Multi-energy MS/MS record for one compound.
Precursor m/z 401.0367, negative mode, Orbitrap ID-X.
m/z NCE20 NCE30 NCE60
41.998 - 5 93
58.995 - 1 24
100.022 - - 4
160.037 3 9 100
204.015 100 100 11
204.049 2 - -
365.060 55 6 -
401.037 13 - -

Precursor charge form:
[M+Cl]-
Interpreted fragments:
365.060 C14H16F3N2O2S2-; 58.995 C2H3S-; 41.998 CNO-
Empirical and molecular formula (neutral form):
C14H17F3N2O2S2
Structural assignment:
O=C(NCC1(O)CSCCSC1)Nc1ccc(C(F)(F)F)cc1
Substance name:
1-[(6-Hydroxy-1,4-dithiepan-6-yl)methyl]-3-[4-(trifluoromethyl)phenyl]urea
